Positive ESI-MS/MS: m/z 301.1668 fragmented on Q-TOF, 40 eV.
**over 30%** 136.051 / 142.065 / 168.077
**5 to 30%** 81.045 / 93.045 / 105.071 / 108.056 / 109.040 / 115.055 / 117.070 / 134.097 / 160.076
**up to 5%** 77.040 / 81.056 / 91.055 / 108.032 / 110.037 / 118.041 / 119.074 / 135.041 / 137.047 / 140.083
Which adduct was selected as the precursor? [M+H]+
Formulas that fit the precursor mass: C10H26Cl2N6 (-0.3 ppm), C9H20N10S (+0.7 ppm), C16H20N4O2 (+3.0 ppm), C9H25FN6S2 (+9.7 ppm), C13H21F5N2 (-9.9 ppm); 25 CHNOPSFCl formulas within 10 ppm
Formula: C16H20N4O2
What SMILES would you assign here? COCCn1cc(NC(=O)N2CCc3ccccc3C2)cn1
